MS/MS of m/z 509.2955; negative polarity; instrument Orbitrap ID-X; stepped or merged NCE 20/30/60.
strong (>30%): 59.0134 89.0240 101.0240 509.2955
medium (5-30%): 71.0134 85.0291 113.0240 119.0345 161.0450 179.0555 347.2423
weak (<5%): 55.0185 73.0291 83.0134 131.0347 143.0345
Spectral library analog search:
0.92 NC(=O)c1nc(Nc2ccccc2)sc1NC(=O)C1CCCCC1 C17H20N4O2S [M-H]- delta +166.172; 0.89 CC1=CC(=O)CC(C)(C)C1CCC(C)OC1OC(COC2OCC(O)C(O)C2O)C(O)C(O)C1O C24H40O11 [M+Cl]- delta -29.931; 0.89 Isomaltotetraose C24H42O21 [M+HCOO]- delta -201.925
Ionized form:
[M-H]-
Possible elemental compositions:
C21H43F5N4O2S (+0.2 ppm), C24H46O11 (-2.4 ppm), C24H37F3N8O (-2.9 ppm), C19H43N8O6P (-3.0 ppm); 68 CHNOPSFCl formulas within 5 ppm
Which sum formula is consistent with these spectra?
C24H46O11
Diagnostic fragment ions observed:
113.0240 = hexuronic-acid or hexose ring fragment, 59.0134 = acetate or sugar cross-ring ion
Give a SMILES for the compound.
C(CCCCCCCC)CCCOC1OC(CO)C(OC2OC(CO)C(O)C(O)C2O)C(O)C1O
